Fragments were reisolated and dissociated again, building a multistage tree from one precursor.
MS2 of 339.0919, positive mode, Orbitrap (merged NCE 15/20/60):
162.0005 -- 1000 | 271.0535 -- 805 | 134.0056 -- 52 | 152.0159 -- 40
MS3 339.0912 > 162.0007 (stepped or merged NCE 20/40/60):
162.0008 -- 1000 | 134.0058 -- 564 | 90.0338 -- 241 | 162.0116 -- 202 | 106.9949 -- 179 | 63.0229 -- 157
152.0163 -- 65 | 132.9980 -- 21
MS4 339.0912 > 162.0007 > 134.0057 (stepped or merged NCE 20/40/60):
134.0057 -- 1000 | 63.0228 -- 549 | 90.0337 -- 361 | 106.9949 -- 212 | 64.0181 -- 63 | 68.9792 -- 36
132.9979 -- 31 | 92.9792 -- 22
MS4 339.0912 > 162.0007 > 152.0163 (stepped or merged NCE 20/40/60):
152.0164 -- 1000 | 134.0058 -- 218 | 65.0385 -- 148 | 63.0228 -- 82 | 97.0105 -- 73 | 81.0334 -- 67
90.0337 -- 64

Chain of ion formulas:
C17H15N4O2S+ -(C9H11N3O)-> C8H4NOS+ -(CO)-> C7H4NS+
Q: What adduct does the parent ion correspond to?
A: [M+H]+
Q: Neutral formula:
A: C17H14N4O2S
Q: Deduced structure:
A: O=C(NCC(c1ccco1)n1cccn1)c1ccc2ncsc2c1
